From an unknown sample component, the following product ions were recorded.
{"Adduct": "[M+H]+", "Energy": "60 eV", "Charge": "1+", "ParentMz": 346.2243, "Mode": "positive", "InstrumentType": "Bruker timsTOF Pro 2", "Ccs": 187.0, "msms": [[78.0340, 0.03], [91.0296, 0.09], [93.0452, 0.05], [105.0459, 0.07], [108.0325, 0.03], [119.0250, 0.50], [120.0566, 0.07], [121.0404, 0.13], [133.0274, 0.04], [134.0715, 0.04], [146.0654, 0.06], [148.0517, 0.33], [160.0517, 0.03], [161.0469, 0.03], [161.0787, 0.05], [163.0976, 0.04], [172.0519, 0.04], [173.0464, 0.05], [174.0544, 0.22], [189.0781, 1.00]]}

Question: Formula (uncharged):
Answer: C18H27N5O2
Question: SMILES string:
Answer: Cc1nn(C)c2ncc(NC(=O)NCCOC3CCCCC3C)cc12
